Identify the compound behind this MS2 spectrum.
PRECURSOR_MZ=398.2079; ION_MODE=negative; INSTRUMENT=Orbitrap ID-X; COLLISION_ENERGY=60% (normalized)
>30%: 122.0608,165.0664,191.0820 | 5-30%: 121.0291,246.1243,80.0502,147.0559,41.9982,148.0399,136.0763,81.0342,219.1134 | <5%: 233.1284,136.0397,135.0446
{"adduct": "[M-H]-", "formula": "C22H29N3O4", "name": "EiM08-38956", "smiles": "COc1ccc(CN2CCC(NC(=O)c3c(C)cc(C)[nH]c3=O)CC2)cc1OC"}
